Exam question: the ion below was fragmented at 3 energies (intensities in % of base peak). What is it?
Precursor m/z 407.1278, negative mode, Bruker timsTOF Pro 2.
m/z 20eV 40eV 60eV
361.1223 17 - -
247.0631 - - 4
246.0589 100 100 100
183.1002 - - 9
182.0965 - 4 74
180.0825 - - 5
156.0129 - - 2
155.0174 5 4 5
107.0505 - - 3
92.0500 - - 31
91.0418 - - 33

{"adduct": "[M+HCOO]-", "formula": "C18H22N2O4S", "smiles": "Cc1ccc(S(=O)(=O)N(CCC(=O)NCCO)c2ccccc2)cc1", "name": "N-(2-hydroxyethyl)-3-(N-phenyl-4-methylbenzenesulfonamido)propanamide"}
